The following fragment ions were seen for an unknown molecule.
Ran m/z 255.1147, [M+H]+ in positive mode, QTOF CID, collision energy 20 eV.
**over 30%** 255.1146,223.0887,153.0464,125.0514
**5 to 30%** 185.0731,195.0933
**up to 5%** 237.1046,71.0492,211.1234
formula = C12H15FN2O3
smiles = COC(=O)Nc1ccc(NC(=O)C(C)C)cc1F
